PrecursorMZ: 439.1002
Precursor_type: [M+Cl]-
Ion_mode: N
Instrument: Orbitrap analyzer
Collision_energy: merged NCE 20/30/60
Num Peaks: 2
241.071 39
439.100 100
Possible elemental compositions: C19H24ClF3N2S (+1.8 ppm), C15H26F2O8S (-2.1 ppm), C17H24O11 (-2.6 ppm); 85 CHNOPSFCl formulas within 5 ppm. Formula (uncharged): C17H24O11. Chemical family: Prenol lipids / Terpene glycosides. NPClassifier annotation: Terpenoids; Monoterpenoids; Iridoids monoterpenoids. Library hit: Deacetylasperulosidic acid methyl ester. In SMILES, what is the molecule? COC(=O)C1=COC(OC2OC(CO)C(O)C(O)C2O)C2C(CO)=CC(O)C12. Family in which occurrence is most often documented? Rubiaceae.
